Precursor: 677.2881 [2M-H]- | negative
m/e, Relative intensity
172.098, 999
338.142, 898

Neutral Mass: 339.1482
Formula: C17H22FNO5
Groups: carboxylic acid; amide; methoxy; benzene ring; aryl fluoride
Smiles: COc1ccc(CC(=O)N(CCC(=O)O)CC2CCCO2)cc1F
Name: 3-[2-(3-fluoro-4-methoxyphenyl)-N-[(oxolan-2-yl)methyl]acetamido]propanoic acid
Instrument: Bruker timsTOF Pro 2
Collision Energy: 20/40/60 eV combined
Ccs: 248.7
